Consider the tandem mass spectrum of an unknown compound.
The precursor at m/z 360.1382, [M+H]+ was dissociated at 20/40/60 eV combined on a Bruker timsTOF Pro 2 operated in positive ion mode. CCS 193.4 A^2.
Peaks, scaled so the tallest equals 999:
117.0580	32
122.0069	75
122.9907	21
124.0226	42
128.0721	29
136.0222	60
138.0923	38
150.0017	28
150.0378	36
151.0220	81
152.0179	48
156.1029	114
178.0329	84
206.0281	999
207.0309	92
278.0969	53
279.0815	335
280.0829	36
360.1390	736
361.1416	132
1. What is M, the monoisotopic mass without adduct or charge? 359.1304
2. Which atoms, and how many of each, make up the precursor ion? C18H22N3O3S+
3. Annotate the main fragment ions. 206.0281 C10H8NO2S+; 178.0329 C9H8NOS+; 151.0220 C8H7OS+; 136.0222 C7H6NS+; 122.0069 C6H4NS+
4. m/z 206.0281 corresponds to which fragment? C10H8NO2S+
5. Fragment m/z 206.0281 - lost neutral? C8H14N2O
6. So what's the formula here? C18H21N3O3S
7. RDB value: 10
8. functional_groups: amide, lactam, thioether, benzene ring
9. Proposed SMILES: O=C1CCSc2ccc(C(=O)N3CC(NC(=O)C4CCC4)C3)cc2N1
